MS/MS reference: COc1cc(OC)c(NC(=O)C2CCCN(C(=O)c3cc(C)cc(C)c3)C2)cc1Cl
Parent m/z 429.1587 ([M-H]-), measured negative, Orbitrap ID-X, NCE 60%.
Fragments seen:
281.068/0.04 221.024/0.03
197.995/0.72(C8H5ClNO3-) 182.972/1.00
174.092/0.03 171.008/0.03
155.985/0.29
